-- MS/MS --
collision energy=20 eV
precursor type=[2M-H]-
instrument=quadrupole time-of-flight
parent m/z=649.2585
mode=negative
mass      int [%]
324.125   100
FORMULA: C16H20FNO5
